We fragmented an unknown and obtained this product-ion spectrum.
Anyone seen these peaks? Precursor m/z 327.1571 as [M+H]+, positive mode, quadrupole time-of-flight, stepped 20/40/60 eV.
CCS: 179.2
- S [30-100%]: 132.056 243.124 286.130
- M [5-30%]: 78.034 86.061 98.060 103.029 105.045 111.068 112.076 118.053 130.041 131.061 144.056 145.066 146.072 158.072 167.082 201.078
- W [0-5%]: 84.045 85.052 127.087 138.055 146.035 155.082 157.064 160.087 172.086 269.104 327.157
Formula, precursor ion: C16H19N6O2+. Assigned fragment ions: 286.130 C14H16N5O2+; 243.124 C13H15N4O+; 132.056 C7H6N3+; 130.041 C7H4N3+; 112.076 C6H10NO+. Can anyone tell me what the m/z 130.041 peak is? C7H4N3+. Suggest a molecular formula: C16H18N6O2. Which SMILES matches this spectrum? Cc1noc(C2COCCN2C2CN(c3cccnc3C#N)C2)n1.
